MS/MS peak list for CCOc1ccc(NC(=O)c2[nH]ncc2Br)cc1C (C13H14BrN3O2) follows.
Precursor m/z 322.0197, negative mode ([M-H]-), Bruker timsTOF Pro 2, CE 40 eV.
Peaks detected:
65.014 12 C3HN2-
78.919 100 Br-
116.921 10
117.930 50
143.932 3 C3HBrN2-
144.941 85 C3H2BrN2-
169.040 2
170.049 76
171.928 26 C4HBrN2O-
199.039 20
214.062 4 C11H8N3O2-
292.982 13 C11H8BrN3O2-
Collision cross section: 171.6
